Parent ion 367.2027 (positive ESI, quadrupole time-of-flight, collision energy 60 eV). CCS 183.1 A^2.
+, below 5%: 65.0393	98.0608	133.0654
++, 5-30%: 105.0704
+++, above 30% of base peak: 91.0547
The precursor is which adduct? [M+H]+. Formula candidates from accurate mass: C17H29F3N2OS (+0.4 ppm), C22H26N2O3 (+3.0 ppm), C22H26F4 (-4.5 ppm), C19H30ClF3O (+4.6 ppm); 49 CHNOPSFCl formulas within 10 ppm. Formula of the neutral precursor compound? C22H26N2O3. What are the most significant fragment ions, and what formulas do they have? 105.0704 C8H9+, 91.0547 C7H7+. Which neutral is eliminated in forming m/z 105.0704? C14H18N2O3. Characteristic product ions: 91.0547 = benzyl/tropylium. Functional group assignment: amide; tertiary amine; benzene ring; morpholine. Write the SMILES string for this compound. O=C(NCC1CN(Cc2ccccc2)CCO1)C1COc2ccccc2C1.
